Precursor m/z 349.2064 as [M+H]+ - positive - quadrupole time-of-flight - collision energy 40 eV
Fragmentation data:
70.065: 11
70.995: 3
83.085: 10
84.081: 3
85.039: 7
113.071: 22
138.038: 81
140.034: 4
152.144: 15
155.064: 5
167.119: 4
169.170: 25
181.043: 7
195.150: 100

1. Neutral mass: 348.1984
2. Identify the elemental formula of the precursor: C18H29N4OS+
3. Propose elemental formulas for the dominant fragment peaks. 195.150 C11H19N2O+, 181.043 C8H9N2OS+, 169.170 C10H21N2+, 152.144 C10H18N+, 138.038 C7H8NS+, 113.071 C5H9N2O+, 83.085 C6H11+, 70.065 C4H8N+
4. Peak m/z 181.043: C8H9N2OS+
5. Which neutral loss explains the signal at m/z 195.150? C7H10N2S
6. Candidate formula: C18H28N4OS
7. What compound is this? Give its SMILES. O=C(NCc1csc(C2CC2)n1)NC1CCN(CC2CCCC2)C1
